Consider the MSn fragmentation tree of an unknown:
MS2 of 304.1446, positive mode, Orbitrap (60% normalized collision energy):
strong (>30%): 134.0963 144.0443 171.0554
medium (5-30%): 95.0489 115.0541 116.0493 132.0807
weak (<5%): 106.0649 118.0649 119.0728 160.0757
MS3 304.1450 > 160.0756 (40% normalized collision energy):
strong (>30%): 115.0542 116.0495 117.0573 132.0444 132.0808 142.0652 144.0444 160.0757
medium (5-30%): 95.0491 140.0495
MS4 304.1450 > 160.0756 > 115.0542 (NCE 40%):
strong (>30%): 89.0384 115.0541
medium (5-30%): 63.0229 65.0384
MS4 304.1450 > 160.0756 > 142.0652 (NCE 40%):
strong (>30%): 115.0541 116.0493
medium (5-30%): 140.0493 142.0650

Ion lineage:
C19H18N3O+ -(C9H8N2)-> C10H10NO+ -(CH3NO)-> C9H7+
C19H18N3O+ -(C9H8N2)-> C10H10NO+ -(H2O)-> C10H8N+
Adduct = [M+H]+
Formula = C19H17N3O
Smiles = CC1CN(C(=O)c2cn[nH]c2-c2ccccc2)c2ccccc21
